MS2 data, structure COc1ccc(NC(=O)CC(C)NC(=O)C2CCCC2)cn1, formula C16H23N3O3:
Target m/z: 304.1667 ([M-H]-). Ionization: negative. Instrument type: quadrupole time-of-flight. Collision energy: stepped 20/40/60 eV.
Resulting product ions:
+++, >30%: [304.1667 [C16H22N3O3-], 123.0566 [C6H7N2O-], 108.0333 [C5H4N2O-]]
++, 5-30%: [208.1098 [C10H14N3O2-], 191.0828 [C10H11N2O2-], 165.0675 [C8H9N2O2-], 135.0203 [C6H3N2O2-], 112.0767 [C6H10NO-]]
Ion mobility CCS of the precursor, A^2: 180.1
